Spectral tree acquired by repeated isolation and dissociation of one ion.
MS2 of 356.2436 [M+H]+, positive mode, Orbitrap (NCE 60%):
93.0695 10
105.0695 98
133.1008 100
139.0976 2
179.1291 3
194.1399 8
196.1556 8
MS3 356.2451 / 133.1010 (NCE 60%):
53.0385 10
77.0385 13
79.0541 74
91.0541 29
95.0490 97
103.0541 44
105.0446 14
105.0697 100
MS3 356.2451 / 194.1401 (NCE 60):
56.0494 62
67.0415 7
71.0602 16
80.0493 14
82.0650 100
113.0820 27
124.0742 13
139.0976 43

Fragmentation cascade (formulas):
C20H30N5O+, minus C10H17N5O gives C10H13+
C20H30N5O+, minus C11H14O gives C9H16N5+
{"formula": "C20H29N5O", "smiles": "Cc1ccc(C(C)(C)C(=O)N2CCC(c3nc(N(C)C)n[nH]3)CC2)cc1"}
